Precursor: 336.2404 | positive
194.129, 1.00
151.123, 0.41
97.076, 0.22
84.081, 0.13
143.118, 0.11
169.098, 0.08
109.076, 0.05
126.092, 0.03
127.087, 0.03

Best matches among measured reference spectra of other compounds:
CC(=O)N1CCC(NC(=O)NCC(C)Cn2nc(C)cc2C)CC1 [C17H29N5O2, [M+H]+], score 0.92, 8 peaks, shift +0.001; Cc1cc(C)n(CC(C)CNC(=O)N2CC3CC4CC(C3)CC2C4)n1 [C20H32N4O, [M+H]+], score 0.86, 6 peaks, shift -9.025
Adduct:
[M+H]+
Candidate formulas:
C17H29N5O2 (+3.0 ppm), C14H33N5O2S (-7.1 ppm), C12H27F2N9 (-7.8 ppm), C22H29N3 (-9.0 ppm); 10 CHNOPSFCl formulas within 10 ppm
What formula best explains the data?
C17H29N5O2
Molecular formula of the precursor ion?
C17H30N5O2+
Which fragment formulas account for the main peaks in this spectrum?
194.129 C10H16N3O+; 151.123 C9H15N2+; 97.076 C5H9N2+
Which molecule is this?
N-[3-(3,5-dimethyl-1H-pyrazol-1-yl)-2-methylpropyl]-3-acetamidopiperidine-1-carboxamide
Elucidated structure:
CC(=O)NC1CCCN(C(=O)NCC(C)Cn2nc(C)cc2C)C1
Instrument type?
Bruker timsTOF Pro 2
Collision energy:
40 eV
